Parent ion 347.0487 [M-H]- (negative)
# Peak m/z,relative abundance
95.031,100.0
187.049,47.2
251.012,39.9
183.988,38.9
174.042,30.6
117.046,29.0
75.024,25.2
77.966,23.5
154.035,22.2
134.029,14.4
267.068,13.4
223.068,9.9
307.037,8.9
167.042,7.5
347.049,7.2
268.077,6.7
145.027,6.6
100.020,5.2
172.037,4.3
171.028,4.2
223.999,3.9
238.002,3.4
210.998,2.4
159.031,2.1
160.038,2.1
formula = C14H12F4N2O2S
smiles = NS(=O)(=O)c1ccc(NCc2ccccc2F)cc1C(F)(F)F
name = 4-{[(2-fluorophenyl)methyl]amino}-2-(trifluoromethyl)benzene-1-sulfonamide
instrument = Bruker timsTOF Pro 2
collision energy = 40 eV
ccs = 171.4
